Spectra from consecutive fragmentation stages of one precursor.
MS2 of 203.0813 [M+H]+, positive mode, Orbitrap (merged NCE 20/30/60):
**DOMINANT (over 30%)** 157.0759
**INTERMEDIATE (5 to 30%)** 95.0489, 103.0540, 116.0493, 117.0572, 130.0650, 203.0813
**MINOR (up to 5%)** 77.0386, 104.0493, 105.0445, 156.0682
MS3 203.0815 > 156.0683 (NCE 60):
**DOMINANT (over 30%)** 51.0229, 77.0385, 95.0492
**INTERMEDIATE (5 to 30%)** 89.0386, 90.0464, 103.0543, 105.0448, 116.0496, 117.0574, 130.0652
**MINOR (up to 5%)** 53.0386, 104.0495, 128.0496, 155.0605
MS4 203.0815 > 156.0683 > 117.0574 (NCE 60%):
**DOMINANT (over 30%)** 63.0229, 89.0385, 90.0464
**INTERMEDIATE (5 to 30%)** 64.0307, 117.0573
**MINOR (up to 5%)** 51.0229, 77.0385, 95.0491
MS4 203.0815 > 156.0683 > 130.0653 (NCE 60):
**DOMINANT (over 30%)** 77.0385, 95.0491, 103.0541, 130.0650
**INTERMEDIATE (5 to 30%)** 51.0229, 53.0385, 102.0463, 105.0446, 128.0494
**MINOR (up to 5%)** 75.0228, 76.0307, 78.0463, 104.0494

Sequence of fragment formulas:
C11H11N2O2+ -(CH3O2)-> C10H8N2+ -(C2HN)-> C8H7N+
C11H11N2O2+ -(CH3O2)-> C10H8N2+ -(CN)-> C9H8N+
{"formula": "C11H10N2O2", "smiles": "O=C(O)Cc1ccn(-c2ccccc2)n1"}
